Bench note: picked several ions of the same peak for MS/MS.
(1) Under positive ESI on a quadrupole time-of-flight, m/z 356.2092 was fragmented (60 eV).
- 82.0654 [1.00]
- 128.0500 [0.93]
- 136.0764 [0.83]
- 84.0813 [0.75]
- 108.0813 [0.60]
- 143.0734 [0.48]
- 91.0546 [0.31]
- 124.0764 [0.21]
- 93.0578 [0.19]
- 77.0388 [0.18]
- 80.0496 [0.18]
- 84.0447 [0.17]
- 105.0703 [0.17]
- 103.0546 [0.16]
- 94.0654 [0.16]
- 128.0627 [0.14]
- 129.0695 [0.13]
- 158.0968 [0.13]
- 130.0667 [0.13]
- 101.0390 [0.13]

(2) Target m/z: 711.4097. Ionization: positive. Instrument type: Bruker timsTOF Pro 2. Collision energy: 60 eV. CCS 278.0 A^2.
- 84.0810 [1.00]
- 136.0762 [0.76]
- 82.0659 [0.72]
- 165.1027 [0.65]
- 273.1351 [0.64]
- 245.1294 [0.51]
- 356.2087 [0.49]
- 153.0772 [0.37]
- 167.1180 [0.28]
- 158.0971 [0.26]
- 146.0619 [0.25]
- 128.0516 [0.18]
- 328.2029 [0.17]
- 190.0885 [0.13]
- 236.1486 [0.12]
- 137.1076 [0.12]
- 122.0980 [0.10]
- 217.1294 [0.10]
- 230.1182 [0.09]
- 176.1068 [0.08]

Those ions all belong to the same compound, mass 355.2019 from 356.2092 as [M+H]+; 355.2012 from 711.4097 as [2M+H]+.
FORMULA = C19H25N5O2
FRAGMENTS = from the [2M+H]+ precursor, 158.0971 C11H12N+; 153.0772 C6H9N4O+; 136.0762 C8H10NO+; 84.0810 C5H10N+; 82.0659 C5H8N+
SMILES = Cc1c(C(=O)N2CCOC(c3ccccc3)C2)nnn1C1CCNCC1
